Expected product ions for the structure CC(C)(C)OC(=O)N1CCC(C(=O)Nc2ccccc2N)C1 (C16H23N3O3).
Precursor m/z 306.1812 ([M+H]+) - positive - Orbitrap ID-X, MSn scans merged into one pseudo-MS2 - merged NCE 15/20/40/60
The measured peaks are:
large, 30-100%: 70.0649; 159.0914; 188.1180; 206.1287; 232.1080; 250.1186 | medium, 5-30%: 69.0333; 92.0493; 98.0599; 109.0758; 119.0602; 121.0758; 131.0602; 157.0758; 189.1021; 214.0974
